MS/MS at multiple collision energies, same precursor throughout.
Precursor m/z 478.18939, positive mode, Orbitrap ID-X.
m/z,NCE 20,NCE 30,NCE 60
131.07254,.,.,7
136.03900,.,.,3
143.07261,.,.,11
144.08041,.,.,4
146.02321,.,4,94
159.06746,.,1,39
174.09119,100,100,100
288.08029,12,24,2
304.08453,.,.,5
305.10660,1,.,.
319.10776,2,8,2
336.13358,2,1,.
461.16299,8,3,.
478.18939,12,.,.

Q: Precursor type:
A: [M+H]+
Q: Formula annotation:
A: C25H27N5O3S
Q: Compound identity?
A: N-(3-{[2-(5-METHOXY-1H-INDOL-3-YL)ETHYL]CARBAMOYL}PHENYL)-5-(2-METHYLPROPYL)-1,3,4-THIADIAZOLE-2-CARBOXAMIDE
Q: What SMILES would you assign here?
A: COc1ccc2[nH]cc(CCNC(=O)c3cccc(NC(=O)c4nnc(CC(C)C)s4)c3)c2c1
